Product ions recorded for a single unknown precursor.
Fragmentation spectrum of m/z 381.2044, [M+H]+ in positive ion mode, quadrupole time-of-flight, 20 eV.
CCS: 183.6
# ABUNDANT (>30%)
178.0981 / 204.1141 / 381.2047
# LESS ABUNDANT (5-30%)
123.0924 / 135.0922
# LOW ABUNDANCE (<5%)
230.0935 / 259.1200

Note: [M+H]+ assumed; M = 381.2044 - 1.0073 = 380.1971 Da.
63 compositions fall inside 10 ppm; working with C20H24N6O2 (+2.8 ppm; RDBE 12).
Which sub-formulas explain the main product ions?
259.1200 C13H15N4O2+, loss of C7H10N2
204.1141 C11H14N3O+, loss of C9H11N3O
178.0981 C9H12N3O+, loss of C11H13N3O
135.0922 C8H11N2+, loss of C12H14N4O2
123.0924 C7H11N2+, loss of C13H14N4O2
What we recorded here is 4-(1,3-benzoxazol-2-yl)-N-{[2-(dimethylamino)pyridin-3-yl]methyl}piperazine-1-carboxamide, with formula C20H24N6O2 and SMILES CN(C)c1ncccc1CNC(=O)N1CCN(c2nc3ccccc3o2)CC1.
Exact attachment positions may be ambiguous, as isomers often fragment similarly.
